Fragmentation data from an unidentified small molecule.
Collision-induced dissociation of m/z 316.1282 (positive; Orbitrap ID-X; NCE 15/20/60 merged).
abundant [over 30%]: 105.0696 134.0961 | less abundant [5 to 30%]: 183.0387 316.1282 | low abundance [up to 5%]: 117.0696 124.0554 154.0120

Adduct [M+H]+ -> M = 316.1282 - 1.0073 = 315.1209 Da
Accurate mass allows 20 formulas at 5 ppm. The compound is C17H18FN3S (+1.2 ppm, 10 rings plus double bonds).
Formulas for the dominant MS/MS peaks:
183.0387 C8H8FN2S+, loss of C9H11N
154.0120 C7H5FNS+, loss of C10H14N2
134.0961 C9H12N+, loss of C8H7FN2S
124.0554 C7H7FN+, loss of C10H12N2S
105.0696 C8H9+, loss of C9H10FN3S
Fragmentation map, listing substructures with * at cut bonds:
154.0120 *C(=S)N(*)c1ccc(F)cc1
124.0554 *CN(*)c1ccc(F)cc1
105.0696 *CCc1ccccc1
In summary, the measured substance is Fc1ccc(N2CN(CCc3ccccc3)CNC2=S)cc1, of composition C17H18FN3S.
